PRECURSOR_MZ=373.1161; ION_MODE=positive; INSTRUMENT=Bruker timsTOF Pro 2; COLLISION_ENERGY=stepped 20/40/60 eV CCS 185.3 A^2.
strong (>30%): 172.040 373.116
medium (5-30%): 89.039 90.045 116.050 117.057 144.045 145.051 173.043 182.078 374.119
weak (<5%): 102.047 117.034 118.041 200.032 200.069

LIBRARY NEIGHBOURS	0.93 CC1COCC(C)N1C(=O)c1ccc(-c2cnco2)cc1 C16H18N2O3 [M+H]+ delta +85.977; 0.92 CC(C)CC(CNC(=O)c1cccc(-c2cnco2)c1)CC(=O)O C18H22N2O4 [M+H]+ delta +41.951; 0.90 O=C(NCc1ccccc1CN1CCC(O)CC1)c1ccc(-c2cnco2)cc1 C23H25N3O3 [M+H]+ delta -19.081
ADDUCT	[M+H]+
CANDIDATE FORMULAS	C13H24O10S (-0.5 ppm), C20H15F3N2O2 (+0.7 ppm), C14H23ClF6S (-6.7 ppm); 128 CHNOPSFCl formulas within 10 ppm
FORMULA	C20H15F3N2O2
FRAGMENTS	200.032 C9H5F3NO+; 182.078 C10H10F2N+; 172.040 C10H6NO2+; 144.045 C9H6NO+; 118.041 C8H6O+; 117.034 C8H5O+; 116.050 C8H6N+; 89.039 C7H5+
SMILES	O=C(c1ccc(-c2cnco2)cc1)N1CCCc2cc(C(F)(F)F)ccc21
